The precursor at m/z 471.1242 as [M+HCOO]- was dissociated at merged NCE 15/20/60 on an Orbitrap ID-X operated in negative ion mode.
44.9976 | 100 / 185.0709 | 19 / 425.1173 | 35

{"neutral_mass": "426.1259", "formula": "C22H20ClFN4O2", "fragments": "425.1173 C22H19ClFN4O2-", "smiles": "O=C(Cn1cnc(-c2ccccc2)cc1=O)N1CCN(c2ccc(F)c(Cl)c2)CC1"}
